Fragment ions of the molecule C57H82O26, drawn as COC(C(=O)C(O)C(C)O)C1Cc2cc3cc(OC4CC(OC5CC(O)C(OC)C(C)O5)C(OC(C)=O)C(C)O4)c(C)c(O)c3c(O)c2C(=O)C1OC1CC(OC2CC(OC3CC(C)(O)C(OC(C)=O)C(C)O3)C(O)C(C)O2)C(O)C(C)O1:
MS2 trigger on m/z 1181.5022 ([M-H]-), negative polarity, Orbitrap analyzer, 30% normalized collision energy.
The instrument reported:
269.044	999
71.013	495
586.206	247
341.064	89
271.061	76
